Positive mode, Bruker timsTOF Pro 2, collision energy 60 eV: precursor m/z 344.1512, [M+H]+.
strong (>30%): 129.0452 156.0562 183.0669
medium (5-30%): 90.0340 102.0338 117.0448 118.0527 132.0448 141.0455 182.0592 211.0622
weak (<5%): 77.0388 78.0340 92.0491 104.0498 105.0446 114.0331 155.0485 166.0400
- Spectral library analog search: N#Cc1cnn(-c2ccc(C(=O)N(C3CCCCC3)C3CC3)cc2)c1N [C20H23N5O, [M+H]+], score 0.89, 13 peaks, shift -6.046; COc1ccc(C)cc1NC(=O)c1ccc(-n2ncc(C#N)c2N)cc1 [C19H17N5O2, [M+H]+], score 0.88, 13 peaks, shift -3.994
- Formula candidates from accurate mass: C9H22FN7O4S (+0.4 ppm), C20H17N5O (+1.8 ppm), C14H24F3NO3S (+3.0 ppm), C10H23FN5O5P (+5.4 ppm), C18H27Cl2NO (-8.9 ppm); 49 CHNOPSFCl formulas within 10 ppm
- Assigned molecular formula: C20H17N5O
- What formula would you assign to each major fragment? 211.0622 C11H7N4O+; 183.0669 C10H7N4+; 156.0562 C9H6N3+; 141.0455 C9H5N2+; 132.0448 C8H6NO+; 102.0338 C7H4N+; 90.0340 C6H4N+
- Diagnostic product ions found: 77.0388 = phenyl
- Propose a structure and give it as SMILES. N#Cc1cnn(-c2cccc(C(=O)N3CCCc4ccccc43)c2)c1N
- State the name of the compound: 5-amino-1-[3-(1,2,3,4-tetrahydroquinoline-1-carbonyl)phenyl]-1H-pyrazole-4-carbonitrile
